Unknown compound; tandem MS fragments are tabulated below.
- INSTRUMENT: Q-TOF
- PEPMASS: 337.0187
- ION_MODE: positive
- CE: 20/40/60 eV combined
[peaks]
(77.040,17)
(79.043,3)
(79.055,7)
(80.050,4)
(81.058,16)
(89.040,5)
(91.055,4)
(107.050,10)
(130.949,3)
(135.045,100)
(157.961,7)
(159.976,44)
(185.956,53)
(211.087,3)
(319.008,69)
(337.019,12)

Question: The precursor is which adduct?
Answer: [M+H]+
Question: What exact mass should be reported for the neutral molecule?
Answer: 336.0110
Question: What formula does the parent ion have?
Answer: C14H14BrN2O3+
Question: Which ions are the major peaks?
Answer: 319.008 C14H12BrN2O2+, 185.956 C6H5BrNO+, 135.045 C8H7O2+
Question: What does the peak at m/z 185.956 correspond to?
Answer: C6H5BrNO+
Question: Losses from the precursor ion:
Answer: H2O (water) to 319.008
Question: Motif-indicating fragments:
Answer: 91.055 = benzyl/tropylium; 77.040 = phenyl
Question: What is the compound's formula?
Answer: C14H13BrN2O3
Question: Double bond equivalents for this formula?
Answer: 9
Question: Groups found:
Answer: carboxylic acid; amide; benzene ring; aryl bromide
Question: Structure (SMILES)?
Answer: Cn1cc(Br)cc1C(=O)NCc1cccc(C(=O)O)c1
